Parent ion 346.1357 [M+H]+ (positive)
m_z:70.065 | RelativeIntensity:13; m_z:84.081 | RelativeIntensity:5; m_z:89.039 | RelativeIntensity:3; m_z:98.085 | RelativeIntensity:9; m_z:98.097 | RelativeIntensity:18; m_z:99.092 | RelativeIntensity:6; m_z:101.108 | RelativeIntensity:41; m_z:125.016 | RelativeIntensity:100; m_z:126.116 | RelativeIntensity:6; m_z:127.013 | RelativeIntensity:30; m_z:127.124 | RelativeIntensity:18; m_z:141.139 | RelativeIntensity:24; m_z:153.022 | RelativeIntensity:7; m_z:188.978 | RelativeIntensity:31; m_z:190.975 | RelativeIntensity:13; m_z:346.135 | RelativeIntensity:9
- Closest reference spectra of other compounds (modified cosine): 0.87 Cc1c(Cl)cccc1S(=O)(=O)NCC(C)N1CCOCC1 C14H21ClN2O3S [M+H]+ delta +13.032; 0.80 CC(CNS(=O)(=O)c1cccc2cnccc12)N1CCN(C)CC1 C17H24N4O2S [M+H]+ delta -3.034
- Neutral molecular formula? C15H24ClN3O2S
- From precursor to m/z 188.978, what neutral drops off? C8H19N3
- Structural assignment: Cc1cc(Cl)ccc1S(=O)(=O)NCC(C)N1CCN(C)CC1
- Instrument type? Bruker timsTOF Pro 2
- CE: 40 eV
- CCS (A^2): 177.3
